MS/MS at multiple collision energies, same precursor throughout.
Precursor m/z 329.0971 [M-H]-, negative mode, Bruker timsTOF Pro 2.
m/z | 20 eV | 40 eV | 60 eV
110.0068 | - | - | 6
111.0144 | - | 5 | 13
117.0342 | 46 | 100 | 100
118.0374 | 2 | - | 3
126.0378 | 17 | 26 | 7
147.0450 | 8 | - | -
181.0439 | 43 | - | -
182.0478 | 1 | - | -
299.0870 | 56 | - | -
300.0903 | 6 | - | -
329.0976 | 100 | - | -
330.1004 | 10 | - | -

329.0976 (C17H17N2O3S-) is most intense at low collision energy but is overtaken by 117.0342 (C8H5O-) at high collision energy.
1. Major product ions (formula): 299.0870 C16H15N2O2S-; 181.0439 C8H9N2OS-; 126.0378 C6H8NS-; 117.0342 C8H5O-; 111.0144 C5H5NS-
2. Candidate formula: C17H18N2O3S
3. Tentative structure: CC(C)c1csc(CNC(=O)c2oc3ccccc3c2CO)n1
4. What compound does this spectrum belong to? 3-(hydroxymethyl)-N-{[4-(propan-2-yl)-1,3-thiazol-2-yl]methyl}-1-benzofuran-2-carboxamide
